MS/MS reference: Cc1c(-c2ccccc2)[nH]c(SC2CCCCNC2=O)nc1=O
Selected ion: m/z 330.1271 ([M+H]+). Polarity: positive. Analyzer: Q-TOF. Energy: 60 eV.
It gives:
67.0544; 0.05 "C5H7+"
82.0653; 0.16 "C5H8N+"
84.0811; 1.00 "C5H10N+"
85.9698; 0.26 "C2NOS+"
91.0550; 0.23
94.0652; 0.05 "C6H8N+"
105.0339; 0.19
115.0551; 0.82
117.0708; 0.84
130.0665; 0.06
132.0813; 0.09
140.0500; 0.06
160.0767; 0.17
163.0758; 0.06
185.0718; 0.12 "C11H9N2O+"
187.0869; 0.07 "C11H11N2O+"
202.0329; 0.13 "C11H8NOS+"
213.1027; 0.08
219.0600; 0.17 "C11H11N2OS+"
223.0875; 0.08
